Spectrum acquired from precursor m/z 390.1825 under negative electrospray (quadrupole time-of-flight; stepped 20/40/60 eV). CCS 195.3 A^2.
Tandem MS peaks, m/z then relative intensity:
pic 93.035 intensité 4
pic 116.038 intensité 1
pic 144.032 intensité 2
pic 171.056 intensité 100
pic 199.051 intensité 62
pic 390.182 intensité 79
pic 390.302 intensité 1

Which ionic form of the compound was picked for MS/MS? [M-H]-
Determine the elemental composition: C23H25N3O3
Assigned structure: O=C(CCc1nc2ccccc2c(=O)[nH]1)N1CCC(COc2ccccc2)CC1
Which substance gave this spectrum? 2-{3-oxo-3-[4-(phenoxymethyl)piperidin-1-yl]propyl}-3,4-dihydroquinazolin-4-one
